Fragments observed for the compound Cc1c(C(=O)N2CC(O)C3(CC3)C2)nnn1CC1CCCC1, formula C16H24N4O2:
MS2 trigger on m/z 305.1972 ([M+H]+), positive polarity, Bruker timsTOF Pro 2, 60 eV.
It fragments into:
147.0917=0.08 [C9H11N2+] 134.0968=0.05 117.0587=0.10 110.0353=0.07 [C4H4N3O+] 108.0827=0.04 [C7H10N+]
106.0656=0.07 [C7H8N+] 96.0814=0.10 [C6H10N+] 94.0661=0.26 [C6H8N+] 93.0581=0.07 [C6H7N+] 91.0547=0.10
84.0456=0.07 [C4H6NO+] 83.0869=1.00 [C6H11+] 81.0702=0.08 [C6H9+] 80.0501=0.06 [C5H6N+] 79.0552=0.17 [C6H7+]
77.0400=0.08 [C6H5+]
